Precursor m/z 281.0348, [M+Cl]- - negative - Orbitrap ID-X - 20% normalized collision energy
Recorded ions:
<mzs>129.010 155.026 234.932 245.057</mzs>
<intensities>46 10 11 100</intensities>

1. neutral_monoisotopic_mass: 246.0652
2. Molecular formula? C9H11FN2O5
3. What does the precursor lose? ClH (hydrogen chloride) to 245.057
4. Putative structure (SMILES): O=c1[nH]c(=O)n(C2CC(O)C(CO)O2)cc1F
5. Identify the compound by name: floxuridine
